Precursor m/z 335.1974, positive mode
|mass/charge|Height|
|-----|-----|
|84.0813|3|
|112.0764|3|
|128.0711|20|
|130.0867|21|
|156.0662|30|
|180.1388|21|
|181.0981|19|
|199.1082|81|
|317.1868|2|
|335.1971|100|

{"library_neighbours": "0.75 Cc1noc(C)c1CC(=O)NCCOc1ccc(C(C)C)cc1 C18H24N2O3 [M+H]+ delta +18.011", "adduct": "[M+H]+", "formula": "C18H26N2O4", "precursor_ion": "C18H27N2O4+", "diagnostic_ions": "84.0813 = tetrahydropyridinium (piperidine type)", "smiles": "CC(C)c1ccccc1OCCNC(=O)N1CCCC(C(=O)O)C1", "name": "(3S)-1-({2-[2-(propan-2-yl)phenoxy]ethyl}carbamoyl)piperidine-3-carboxylic acid", "instrument": "Bruker timsTOF Pro 2", "collision_energy": "20 eV", "ccs": "178.9"}
